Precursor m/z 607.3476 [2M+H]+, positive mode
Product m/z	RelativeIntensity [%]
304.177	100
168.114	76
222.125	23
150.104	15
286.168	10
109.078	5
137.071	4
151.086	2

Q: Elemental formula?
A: C15H21N5O2
Q: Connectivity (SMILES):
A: Cc1n[nH]c(C)c1CC(=O)NC1CCOC1c1cnn(C)c1
Q: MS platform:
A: Bruker timsTOF Pro 2
Q: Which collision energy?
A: 40 eV
Q: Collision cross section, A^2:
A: 239.8
